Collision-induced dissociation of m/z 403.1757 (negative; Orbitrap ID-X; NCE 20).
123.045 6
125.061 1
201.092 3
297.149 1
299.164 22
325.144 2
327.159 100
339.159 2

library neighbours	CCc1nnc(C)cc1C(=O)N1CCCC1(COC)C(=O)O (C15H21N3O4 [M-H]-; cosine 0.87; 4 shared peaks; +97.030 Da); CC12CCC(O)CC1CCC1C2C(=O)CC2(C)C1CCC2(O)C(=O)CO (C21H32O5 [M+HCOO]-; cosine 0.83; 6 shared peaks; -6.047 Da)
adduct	[M+HCOO]-
formula	C21H26O5
fragments	327.159 C20H23O4-; 299.164 C19H23O3-; 123.045 C7H7O2-
smiles	C1(=O)C=CC2(C)C(=C1)CCC1C2C(=O)CC2(C)C1CCC2(O)C(=O)CO
name	prednisone
